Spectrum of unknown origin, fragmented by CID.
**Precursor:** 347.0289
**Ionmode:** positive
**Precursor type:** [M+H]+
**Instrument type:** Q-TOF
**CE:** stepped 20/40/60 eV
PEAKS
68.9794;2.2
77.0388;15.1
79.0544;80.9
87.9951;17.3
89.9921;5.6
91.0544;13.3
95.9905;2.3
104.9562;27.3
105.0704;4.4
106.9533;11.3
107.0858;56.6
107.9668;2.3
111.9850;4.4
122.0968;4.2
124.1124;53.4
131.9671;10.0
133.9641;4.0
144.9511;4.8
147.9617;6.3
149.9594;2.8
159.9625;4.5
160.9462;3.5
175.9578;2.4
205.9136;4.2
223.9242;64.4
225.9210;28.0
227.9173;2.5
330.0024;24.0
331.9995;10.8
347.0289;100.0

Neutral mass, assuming [M+H]+: 347.0289 - 1.0073 = 346.0216 Da.
Note: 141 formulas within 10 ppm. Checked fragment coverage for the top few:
C13H15ClN2O3S2 +1.0 ppm, 89%
C12H15N2O4PS2 +1.6 ppm, 88%
C9H16FN2O5PS2 -1.7 ppm, 84%
C10H16ClFN2O4S2 -2.3 ppm, 83%
The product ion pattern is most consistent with C13H15ClN2O3S2 (mass error +1.0 ppm, RDBE 7).
Taking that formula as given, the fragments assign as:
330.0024 C13H13ClNO3S2+, loss of ammonia (H3N)
223.9242 C5H3ClNO3S2+, loss of C8H13N
124.1124 C8H14N+, loss of C5H2ClNO3S2
107.0858 C8H11+, loss of C5H5ClN2O3S2
79.0544 C6H7+, loss of C7H9ClN2O3S2
Structural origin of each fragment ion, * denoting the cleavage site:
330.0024 *S(=O)(=O)c1sc(Cl)cc1C(=O)NC1C2C3CCC(C3)C12
223.9242 *C(=O)c1cc(Cl)sc1S(N)(=O)=O
124.1124 *NC1C2C3CCC(C3)C12
107.0858 *C1C2C3CCC(C3)C12
It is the C13H15ClN2O3S2 compound drawn as C1C2CCC1C1C(NC(=O)c3cc(Cl)sc3S(N)(=O)=O)C21.
